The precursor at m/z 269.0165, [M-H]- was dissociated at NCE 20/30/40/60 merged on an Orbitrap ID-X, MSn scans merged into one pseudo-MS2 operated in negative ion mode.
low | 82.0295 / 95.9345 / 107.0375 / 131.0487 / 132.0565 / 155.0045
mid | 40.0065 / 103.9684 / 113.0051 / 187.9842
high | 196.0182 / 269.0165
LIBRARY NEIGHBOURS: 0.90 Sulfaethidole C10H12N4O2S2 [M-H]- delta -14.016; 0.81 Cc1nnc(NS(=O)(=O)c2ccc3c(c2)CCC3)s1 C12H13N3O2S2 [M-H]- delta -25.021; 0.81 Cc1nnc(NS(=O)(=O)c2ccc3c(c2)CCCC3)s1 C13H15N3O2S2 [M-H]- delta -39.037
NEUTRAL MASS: 270.0245
FORMULA: C9H10N4O2S2
CLASS: Benzenoids > Benzene and substituted derivatives > Benzenesulfonamides
SMILES: Cc1nnc(NS(=O)(=O)c2ccc(N)cc2)s1
NAME: sulfamethizole
